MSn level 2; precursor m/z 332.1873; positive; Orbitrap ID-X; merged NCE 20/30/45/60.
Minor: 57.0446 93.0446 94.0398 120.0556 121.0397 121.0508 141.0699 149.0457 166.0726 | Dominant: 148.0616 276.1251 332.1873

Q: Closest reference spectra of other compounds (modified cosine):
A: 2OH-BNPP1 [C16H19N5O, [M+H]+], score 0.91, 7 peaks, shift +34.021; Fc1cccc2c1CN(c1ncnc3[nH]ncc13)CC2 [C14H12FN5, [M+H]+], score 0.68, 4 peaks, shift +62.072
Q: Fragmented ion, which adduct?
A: [M+H]+
Q: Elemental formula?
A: C20H21N5
Q: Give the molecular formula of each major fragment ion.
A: 276.1251 C16H14N5+, 148.0616 C6H6N5+
Q: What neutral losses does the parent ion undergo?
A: C4H8 (butene) to 276.1251
Q: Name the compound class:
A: Benzenoids > Naphthalenes
Q: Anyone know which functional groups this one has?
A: benzene ring, pyrazole, pyrimidine
Q: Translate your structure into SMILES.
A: CC(C)(C)n1nc(Cc2cccc3ccccc23)c2c(N)ncnc21
